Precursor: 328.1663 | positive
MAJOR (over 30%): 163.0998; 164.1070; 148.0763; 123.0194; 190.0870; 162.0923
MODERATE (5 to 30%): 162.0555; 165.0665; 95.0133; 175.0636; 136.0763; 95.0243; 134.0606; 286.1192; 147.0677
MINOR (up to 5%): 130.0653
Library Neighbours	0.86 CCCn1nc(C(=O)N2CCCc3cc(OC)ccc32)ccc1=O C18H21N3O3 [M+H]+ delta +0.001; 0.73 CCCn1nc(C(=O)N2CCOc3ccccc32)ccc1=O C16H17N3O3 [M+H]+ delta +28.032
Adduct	[M+H]+
Formula	C18H21N3O3
Fragments	164.1070 C10H14NO+; 163.0998 C10H13NO+; 148.0763 C9H10NO+
Smiles	CCCn1nc(C(=O)N2CCCc3cccc(OC)c32)ccc1=O
Instrument	Bruker timsTOF Pro 2
Collision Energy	40 eV
Ccs	173.9
